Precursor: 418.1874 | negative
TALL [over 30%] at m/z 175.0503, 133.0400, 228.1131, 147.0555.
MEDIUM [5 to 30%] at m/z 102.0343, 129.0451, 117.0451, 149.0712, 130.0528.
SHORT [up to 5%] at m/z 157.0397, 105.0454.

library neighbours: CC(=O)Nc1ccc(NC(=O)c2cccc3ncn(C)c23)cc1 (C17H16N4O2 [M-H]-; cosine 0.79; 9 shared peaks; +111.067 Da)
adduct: [M-H]-
formula: C23H25N5O3
precursor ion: C23H24N5O3-
fragments: 228.1131 C13H14N3O-; 175.0503 C9H7N2O2-; 149.0712 C8H9N2O-; 147.0555 C8H7N2O-; 133.0400 C7H5N2O-; 129.0451 C8H5N2-; 117.0451 C7H5N2-; 102.0343 C7H4N-
smiles: CC(=O)Nc1ccc(NC(=O)Cn2nc(C(=O)N3CCCCC3)c3ccccc32)cc1
name: N-(4-ACETAMIDOPHENYL)-2-[3-(PIPERIDINE-1-CARBONYL)-1H-INDAZOL-1-YL]ACETAMIDE
instrument: Orbitrap ID-X
collision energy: NCE 60
